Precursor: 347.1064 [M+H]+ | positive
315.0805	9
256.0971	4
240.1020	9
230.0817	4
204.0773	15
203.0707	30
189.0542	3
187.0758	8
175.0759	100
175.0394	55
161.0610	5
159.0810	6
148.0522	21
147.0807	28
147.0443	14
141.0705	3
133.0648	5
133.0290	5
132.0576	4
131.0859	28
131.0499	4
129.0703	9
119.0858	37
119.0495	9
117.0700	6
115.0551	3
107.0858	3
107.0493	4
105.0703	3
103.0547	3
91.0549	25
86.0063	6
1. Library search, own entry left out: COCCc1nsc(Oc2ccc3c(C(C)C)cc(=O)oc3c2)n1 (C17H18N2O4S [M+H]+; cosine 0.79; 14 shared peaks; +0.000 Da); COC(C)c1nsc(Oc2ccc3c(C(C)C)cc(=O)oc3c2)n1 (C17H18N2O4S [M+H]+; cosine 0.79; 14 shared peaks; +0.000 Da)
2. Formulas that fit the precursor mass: C12H21F2O7P (-0.5 ppm), C17H18N2O4S (+1.1 ppm), C11H20F2N2O6S (-5.5 ppm); 93 CHNOPSFCl formulas within 10 ppm
3. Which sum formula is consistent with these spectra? C17H18N2O4S
4. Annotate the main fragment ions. 203.0707 C12H11O3+, 175.0759 C11H11O2+, 175.0394 C10H7O3+, 147.0807 C10H11O+, 131.0859 C10H11+
5. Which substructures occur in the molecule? methoxy; benzene ring
6. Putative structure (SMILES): CCCc1cc(=O)oc2cc(Oc3nc(C(C)OC)ns3)ccc12
7. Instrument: Bruker timsTOF Pro 2
8. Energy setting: 40 eV
9. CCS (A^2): 188.1
